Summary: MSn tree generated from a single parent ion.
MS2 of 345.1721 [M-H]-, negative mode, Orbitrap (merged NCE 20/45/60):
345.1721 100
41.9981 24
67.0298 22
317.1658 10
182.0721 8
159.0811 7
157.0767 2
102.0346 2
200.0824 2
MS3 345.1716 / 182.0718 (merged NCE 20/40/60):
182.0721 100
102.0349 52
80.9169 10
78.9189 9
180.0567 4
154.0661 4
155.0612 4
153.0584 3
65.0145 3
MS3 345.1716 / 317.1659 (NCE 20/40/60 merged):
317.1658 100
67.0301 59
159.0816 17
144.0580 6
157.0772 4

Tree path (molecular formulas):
C21H21N4O-, minus C10H13NO gives C11H8N3-
C21H21N4O-, minus N2 gives C21H21N2O-
Q: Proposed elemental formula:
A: C21H22N4O
Q: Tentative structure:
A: c1(Cn2cccn2)cccc(C(=O)NN=Cc2ccc(C(C)C)cc2)c1
